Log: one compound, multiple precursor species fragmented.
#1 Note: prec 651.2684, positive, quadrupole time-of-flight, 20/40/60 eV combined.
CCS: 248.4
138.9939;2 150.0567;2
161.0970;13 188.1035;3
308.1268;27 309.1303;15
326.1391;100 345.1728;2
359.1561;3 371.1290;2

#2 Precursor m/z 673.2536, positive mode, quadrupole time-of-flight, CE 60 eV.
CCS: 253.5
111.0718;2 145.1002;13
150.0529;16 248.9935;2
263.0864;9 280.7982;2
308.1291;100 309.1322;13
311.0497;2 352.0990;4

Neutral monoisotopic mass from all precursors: 325.1306 from 651.2684 as [2M+H]+; 325.1322 from 673.2536 as [2M+Na]+.
FORMULA: C19H19NO4
FRAGMENTS: from the [2M+Na]+ precursor, 308.1291 C19H18NO3+
SMILES: COc1cc(NC(=O)C2CC2c2cccc(C)c2)ccc1C(=O)O
